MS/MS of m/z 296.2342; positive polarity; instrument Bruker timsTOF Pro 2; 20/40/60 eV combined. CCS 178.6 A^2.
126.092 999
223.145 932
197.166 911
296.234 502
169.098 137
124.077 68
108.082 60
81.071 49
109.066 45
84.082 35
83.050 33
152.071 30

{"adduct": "[M+H]+", "formula": "C16H29N3O2", "precursor_ion": "C16H30N3O2+", "fragments": "223.145 C12H19N2O2+; 197.166 C11H21N2O+; 126.092 C7H12NO+", "smiles": "CC(C)CNC(=O)N1CCCC(CC(=O)NCC2CC2)C1", "name": "3-{[(cyclopropylmethyl)carbamoyl]methyl}-N-(2-methylpropyl)piperidine-1-carboxamide"}
